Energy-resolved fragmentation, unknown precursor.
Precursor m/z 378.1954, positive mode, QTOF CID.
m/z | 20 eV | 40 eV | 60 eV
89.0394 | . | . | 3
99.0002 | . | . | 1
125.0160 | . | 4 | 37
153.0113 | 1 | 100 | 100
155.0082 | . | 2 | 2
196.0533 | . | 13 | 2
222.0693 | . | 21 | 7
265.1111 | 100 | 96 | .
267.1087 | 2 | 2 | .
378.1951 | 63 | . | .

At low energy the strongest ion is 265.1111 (C14H18ClN2O+), but at high energy 153.0113 (C8H6ClO+) outgrows it.
Question: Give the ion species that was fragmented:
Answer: [M+H]+
Question: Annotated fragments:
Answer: 265.1111 C14H18ClN2O+; 222.0693 C12H13ClNO+; 196.0533 C10H11ClNO+; 153.0113 C8H6ClO+; 125.0160 C7H6Cl+
Question: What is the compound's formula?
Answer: C20H28ClN3O2
Question: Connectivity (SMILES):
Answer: Cc1ccc(C(=O)N2CCN(C(C)C(=O)N3CCCCC3)CC2)cc1Cl
